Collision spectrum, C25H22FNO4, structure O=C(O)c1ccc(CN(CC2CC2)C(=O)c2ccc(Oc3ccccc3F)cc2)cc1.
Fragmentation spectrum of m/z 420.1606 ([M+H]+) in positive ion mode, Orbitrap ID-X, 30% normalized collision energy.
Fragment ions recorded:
peak_mz | Abund | ion
--- | --- | ---
215.0505 | 1.00 | C13H8FO2+
135.0438 | 0.58 | C8H7O2+
420.1621 | 0.06 | C25H23FNO4+
286.1247 | 0.05 | C17H17FNO2+
55.0540 | 0.04 | C4H7+
366.1144 | 0.03 | C21H17FNO4+
